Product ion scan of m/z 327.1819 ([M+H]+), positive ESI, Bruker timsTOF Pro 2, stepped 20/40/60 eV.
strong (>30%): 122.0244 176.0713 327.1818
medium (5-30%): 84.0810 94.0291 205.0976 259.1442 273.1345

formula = C18H22N4O2
smiles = O=C(c1ccc(OCC2CC2)nc1)N1CCCC(n2ccnc2)C1
name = 2-(cyclopropylmethoxy)-5-[3-(1H-imidazol-1-yl)piperidine-1-carbonyl]pyridine
